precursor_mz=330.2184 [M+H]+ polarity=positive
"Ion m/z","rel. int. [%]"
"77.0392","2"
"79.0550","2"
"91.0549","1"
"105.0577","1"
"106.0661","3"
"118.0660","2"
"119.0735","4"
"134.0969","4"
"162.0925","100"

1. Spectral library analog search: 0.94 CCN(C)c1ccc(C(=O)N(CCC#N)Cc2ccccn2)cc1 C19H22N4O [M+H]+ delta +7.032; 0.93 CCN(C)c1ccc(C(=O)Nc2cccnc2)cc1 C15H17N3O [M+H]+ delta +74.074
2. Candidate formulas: C19H27N3O2 (+2.4 ppm), C17H32NO3P (-2.6 ppm), C13H29F2N3O4 (-4.5 ppm), C12H24FN9O (+7.1 ppm), C17H26F3N3 (+9.8 ppm); 20 CHNOPSFCl formulas within 10 ppm
3. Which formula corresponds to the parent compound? C19H27N3O2
4. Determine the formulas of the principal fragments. 162.0925 C10H12NO+, 134.0969 C9H12N+, 119.0735 C8H9N+
5. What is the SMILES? CCN(C)c1ccc(C(=O)N2CCC(NC(=O)C3CC3)CC2)cc1
6. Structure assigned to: N-(1-{4-[ethyl(methyl)amino]benzoyl}piperidin-4-yl)cyclopropanecarboxamide
7. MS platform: Bruker timsTOF Pro 2
8. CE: stepped 20/40/60 eV
9. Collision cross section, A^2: 187.3
